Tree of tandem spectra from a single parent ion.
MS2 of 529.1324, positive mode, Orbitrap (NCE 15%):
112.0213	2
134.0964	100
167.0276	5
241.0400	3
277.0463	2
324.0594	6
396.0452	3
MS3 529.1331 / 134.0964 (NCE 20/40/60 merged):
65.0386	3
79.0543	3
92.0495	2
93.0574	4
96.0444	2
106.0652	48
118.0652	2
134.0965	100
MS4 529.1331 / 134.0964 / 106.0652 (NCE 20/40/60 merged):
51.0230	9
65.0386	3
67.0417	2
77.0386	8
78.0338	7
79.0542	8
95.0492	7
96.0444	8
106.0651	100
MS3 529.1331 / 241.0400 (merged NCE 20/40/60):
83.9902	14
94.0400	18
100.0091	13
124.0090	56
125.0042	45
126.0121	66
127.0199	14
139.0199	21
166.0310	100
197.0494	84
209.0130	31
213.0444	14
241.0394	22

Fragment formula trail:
C23H25N6O5S2+, minus C14H13N5O5S2 gives C9H12N+, minus C2H4 gives C7H8N+
1. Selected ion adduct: [M]+
2. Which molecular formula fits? C23H25N6O5S2+
3. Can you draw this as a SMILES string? CON=C(C(=O)NC1C(=O)N2C(C(=O)O)=C(C[n+]3cccc4c3CCCC4)CSC12)c1csc(N)n1
4. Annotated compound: Cefquinome
